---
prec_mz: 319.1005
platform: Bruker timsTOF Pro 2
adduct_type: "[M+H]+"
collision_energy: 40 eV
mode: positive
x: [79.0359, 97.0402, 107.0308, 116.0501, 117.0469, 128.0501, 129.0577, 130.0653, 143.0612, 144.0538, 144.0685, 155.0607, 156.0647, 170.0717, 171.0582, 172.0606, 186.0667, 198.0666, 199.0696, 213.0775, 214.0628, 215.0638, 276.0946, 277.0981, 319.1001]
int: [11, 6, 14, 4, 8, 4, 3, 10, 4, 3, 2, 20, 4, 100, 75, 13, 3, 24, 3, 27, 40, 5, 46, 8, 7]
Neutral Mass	318.0928
Formula	C15H12F2N4O2
Fragments	213.0775 C11H9N4O+; 155.0607 C10H7N2+; 79.0359 C3H5F2+
Smiles	FC(F)CCc1nc(-c2ccc(Oc3ncccn3)cc2)no1
